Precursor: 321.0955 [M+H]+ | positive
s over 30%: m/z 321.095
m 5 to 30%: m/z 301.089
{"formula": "C15H11F3N4O", "neutral_losses": "FH (hydrogen fluoride) to 301.089", "smiles": "Cn1cc(NC(=O)c2ccc3ncccc3c2)c(C(F)(F)F)n1", "instrument": "Orbitrap ID-X", "collision_energy": "20% (normalized)"}
